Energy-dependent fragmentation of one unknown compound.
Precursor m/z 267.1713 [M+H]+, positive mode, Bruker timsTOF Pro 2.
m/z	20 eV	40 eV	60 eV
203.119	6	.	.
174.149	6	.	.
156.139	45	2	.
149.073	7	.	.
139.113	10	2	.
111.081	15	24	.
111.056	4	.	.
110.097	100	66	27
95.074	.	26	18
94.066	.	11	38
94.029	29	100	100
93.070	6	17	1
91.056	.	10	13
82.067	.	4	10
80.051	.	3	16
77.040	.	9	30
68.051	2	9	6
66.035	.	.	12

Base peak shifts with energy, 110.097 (C7H12N+) first, then 94.029 (C5H4NO+) at the top of the ramp.
Q: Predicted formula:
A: C14H22N2O3
Q: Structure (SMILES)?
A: C1(O)(CNC(=O)c2ccc[nH]2)CC(OCC)C1(C)C
